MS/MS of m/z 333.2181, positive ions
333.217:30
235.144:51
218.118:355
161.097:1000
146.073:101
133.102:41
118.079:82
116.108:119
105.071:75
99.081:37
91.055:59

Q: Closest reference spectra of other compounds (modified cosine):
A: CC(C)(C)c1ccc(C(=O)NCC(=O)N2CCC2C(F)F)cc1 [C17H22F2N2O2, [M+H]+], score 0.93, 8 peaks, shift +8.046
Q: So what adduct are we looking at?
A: [M+H]+
Q: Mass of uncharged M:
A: 332.2100
Q: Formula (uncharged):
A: C19H28N2O3
Q: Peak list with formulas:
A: 218.118 C13H16NO2+, 161.097 C11H13O+, 146.073 C10H10O+, 118.079 C9H10+, 116.108 C6H14NO+
Q: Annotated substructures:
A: amide, benzene ring
Q: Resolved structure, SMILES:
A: CC1(NC(=O)CNC(=O)c2ccc(C(C)(C)C)cc2)CCOCC1
Q: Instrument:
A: Bruker timsTOF Pro 2
Q: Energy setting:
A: 20/40/60 eV combined
Q: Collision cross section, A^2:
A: 194.1
